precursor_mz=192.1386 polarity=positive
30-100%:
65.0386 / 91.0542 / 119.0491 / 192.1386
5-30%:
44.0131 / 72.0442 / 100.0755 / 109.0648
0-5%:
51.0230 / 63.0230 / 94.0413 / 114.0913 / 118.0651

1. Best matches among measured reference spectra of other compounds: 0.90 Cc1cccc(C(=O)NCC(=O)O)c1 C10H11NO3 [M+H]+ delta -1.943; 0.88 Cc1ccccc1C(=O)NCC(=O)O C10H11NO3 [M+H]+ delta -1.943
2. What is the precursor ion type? [M+H]+
3. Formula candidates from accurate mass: C12H17NO (+1.6 ppm), C9H18FNO2 (-4.4 ppm)
4. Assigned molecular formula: C12H17NO
5. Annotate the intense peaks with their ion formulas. 119.0491 C8H7O+, 100.0755 C5H10NO+, 91.0542 C7H7+, 72.0442 C3H6NO+
6. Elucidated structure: c1c(C)cccc1C(=O)N(CC)CC
7. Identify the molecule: Diethyltoluamide
8. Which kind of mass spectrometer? Orbitrap ID-X, MSn scans merged into one pseudo-MS2
9. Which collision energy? NCE 20/30/40/60 merged
